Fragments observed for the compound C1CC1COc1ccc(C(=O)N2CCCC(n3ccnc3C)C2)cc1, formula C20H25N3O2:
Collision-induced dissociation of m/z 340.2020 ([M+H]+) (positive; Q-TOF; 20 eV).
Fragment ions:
MID [5 to 30%]: 121.0288 [C7H5O2+]. HIGH [over 30%]: 175.0761 [C11H11O2+]	258.1493 [C16H20NO2+]	340.2023 [C20H26N3O2+].
